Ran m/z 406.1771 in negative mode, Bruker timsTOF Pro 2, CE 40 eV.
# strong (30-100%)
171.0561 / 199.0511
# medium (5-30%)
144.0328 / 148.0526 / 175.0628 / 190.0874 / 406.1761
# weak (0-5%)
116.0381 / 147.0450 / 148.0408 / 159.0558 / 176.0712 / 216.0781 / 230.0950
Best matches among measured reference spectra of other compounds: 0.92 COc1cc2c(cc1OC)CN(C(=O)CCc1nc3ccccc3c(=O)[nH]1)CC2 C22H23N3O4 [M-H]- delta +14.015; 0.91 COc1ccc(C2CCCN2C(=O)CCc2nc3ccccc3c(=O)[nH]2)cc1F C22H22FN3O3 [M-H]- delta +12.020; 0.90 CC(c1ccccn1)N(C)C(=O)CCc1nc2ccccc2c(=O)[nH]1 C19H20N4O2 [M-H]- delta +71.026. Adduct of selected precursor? [M-H]-. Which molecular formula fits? C23H25N3O4. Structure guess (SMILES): COc1ccc(C2CCCN2C(=O)CCc2nc(=O)c3ccccc3[nH]2)cc1OC.
